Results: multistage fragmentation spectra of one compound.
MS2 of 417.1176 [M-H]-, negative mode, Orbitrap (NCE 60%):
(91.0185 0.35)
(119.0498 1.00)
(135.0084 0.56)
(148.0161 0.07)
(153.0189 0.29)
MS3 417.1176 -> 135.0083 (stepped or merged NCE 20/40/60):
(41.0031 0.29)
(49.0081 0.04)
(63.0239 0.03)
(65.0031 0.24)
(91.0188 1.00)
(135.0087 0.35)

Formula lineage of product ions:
C21H21O9- -(C14H18O6)-> C7H3O3-
Q: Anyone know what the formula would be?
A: C21H22O9
Q: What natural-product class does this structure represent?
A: Shikimates and Phenylpropanoids; Flavonoids
Q: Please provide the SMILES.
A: O=C1CC(c2ccc(OC3OC(CO)C(O)C(O)C3O)cc2)Oc2cc(O)ccc21
Q: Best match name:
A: Liquiritin
Q: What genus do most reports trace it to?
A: Glycyrrhiza
